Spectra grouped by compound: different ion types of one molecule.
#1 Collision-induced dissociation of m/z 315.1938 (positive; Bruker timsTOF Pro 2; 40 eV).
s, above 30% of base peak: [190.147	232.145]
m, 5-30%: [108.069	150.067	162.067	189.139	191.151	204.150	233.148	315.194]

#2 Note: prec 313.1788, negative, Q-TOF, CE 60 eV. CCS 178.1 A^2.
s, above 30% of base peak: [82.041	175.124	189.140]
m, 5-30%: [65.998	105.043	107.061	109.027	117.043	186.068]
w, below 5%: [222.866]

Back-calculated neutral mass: 314.1865 from 315.1938 as [M+H]+; 314.1861 from 313.1788 as [M-H]-.
Molecular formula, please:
C16H22N6O
Formula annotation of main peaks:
from the [M+H]+ precursor, 232.145 C13H18N3O+; 204.150 C12H18N3+; 190.147 C12H18N2+; 189.139 C12H17N2+; 162.067 C8H8N3O+
Can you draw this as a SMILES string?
Cc1n[nH]nc1C(=O)NCc1ccnc(N2CCCCCC2)c1
